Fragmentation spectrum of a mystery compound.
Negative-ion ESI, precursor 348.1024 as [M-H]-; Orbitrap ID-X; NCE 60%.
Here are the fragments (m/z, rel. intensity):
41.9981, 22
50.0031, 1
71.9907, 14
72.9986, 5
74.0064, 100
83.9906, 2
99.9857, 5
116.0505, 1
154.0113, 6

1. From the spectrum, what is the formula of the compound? C16H19N3O4S
2. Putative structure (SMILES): CC1(C)SC2C(NC(=O)C(N)c3ccccc3)C(=O)N2C1C(=O)O
3. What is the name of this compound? Ampicillin
4. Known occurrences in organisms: Streptomyces niveus, Streptomyces koyangensis, Streptomyces hygroscopicus and 1 more
